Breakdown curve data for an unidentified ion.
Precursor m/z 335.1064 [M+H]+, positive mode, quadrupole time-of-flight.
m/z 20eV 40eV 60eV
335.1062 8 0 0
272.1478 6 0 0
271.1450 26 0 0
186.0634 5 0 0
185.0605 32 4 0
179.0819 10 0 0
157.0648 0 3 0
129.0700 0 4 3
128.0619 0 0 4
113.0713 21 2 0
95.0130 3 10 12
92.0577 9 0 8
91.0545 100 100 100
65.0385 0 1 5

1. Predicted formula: C16H18N2O4S
2. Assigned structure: O=C(c1ccoc1)N1CCN(S(=O)(=O)Cc2ccccc2)CC1
3. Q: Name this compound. 1-(furan-3-carbonyl)-4-phenylmethanesulfonylpiperazine
